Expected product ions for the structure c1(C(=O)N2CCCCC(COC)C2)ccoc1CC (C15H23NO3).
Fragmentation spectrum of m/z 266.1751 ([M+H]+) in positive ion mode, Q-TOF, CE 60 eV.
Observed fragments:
+++ (> 30 %) at m/z 80.0268 [C5H4O+] 108.0214 [C6H4O2+] 123.0449 [C7H7O2+].
++ (5–30 %) at m/z 95.0502 [C6H7O+].
+ (≤ 5 %) at m/z 67.0554 [C5H7+].
